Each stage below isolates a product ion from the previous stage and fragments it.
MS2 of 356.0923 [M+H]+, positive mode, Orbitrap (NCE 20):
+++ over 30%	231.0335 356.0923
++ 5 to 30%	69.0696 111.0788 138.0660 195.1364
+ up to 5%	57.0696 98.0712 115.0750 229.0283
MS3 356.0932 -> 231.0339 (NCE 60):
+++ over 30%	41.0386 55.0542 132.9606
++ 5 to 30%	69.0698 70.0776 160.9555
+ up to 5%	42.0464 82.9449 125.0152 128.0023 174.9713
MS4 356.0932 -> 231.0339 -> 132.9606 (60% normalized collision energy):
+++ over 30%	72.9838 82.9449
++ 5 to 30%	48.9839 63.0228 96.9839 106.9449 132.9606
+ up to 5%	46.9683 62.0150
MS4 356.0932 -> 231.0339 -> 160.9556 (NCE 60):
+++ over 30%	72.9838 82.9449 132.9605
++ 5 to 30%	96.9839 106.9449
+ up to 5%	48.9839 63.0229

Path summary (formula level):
C16H20Cl2N3O2+ -(C5H7N3O)-> C11H13Cl2O+ -(C6H10O)-> C5H3Cl2+
C16H20Cl2N3O2+ -(C5H7N3O)-> C11H13Cl2O+ -(C5H10)-> C6H3Cl2O+
Question: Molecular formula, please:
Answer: C16H19Cl2N3O2
Question: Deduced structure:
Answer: Cc1nc(C)n(C(Oc2ccc(Cl)cc2Cl)C(=O)C(C)(C)C)n1
